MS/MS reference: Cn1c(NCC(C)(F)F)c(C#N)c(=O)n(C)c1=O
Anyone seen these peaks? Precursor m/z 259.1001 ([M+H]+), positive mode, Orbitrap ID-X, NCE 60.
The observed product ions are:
# intense
59.0289 [C3H4F+]	78.0336	82.0285	98.0398	105.0444	106.0523	107.0237 [C5H3N2O+]	107.0601
